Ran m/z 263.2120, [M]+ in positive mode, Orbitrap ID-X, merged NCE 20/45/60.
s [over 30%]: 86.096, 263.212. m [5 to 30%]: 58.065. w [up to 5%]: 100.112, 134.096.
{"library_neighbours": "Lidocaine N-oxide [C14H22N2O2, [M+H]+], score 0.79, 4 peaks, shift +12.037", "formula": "C16H27N2O+", "class": "Amino acids, peptides, and analogues", "smiles": "CC[N+](CC)(CC)CC(=O)Nc1c(C)cccc1C"}
